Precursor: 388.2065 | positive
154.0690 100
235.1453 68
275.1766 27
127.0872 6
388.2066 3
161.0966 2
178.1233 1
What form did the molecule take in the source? [M+H]+. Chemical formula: C21H29N3O2S. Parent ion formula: C21H30N3O2S+. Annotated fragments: 275.1766 C16H23N2O2+, 235.1453 C13H19N2O2+, 154.0690 C8H12NS+, 127.0872 C6H11N2O+. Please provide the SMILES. COc1ccc(C2CCCN2C(=O)CNC(C)(C)c2nc(C)c(C)s2)cc1. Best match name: 2-{[2-(4,5-dimethyl-1,3-thiazol-2-yl)propan-2-yl]amino}-1-[2-(4-methoxyphenyl)pyrrolidin-1-yl]ethan-1-one. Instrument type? Bruker timsTOF Pro 2. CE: 20 eV. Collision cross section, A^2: 194.9.
